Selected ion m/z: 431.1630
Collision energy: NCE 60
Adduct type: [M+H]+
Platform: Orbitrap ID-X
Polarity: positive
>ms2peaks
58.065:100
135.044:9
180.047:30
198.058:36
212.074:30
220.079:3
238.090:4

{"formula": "C22H26N2O5S", "smiles": "COC(=O)c1c(NC(=O)Cc2ccc3c(c2)OCO3)sc2c1CC(C)(C)NC2(C)C"}
